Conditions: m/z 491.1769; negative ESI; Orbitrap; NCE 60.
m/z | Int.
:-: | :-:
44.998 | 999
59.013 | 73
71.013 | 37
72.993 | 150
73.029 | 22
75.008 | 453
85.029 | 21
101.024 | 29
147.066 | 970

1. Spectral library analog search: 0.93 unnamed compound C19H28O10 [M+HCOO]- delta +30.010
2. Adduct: [M+HCOO]-
3. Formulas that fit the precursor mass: C15H35N4O5PS2 (+0.1 ppm), C20H30O11 (-0.3 ppm), C24H31ClN2O2S (-1.7 ppm), C14H26ClF3N8O3 (+4.1 ppm); 97 CHNOPSFCl formulas within 5 ppm
4. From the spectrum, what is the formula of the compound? C20H30O11
5. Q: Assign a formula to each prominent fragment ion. 147.066 C6H11O4-, 75.008 C2H3O3-, 72.993 C2HO3-, 71.013 C3H3O2-, 59.013 C2H3O2-, 44.998 CHO2-
6. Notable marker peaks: 59.013 = acetate or sugar cross-ring ion
7. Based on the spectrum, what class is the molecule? Benzene and substituted derivatives
8. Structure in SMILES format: CCC(C)(O)C(O)C(=O)OCc1ccc(OC2OC(CO)C(O)C(O)C2O)c(OC)c1
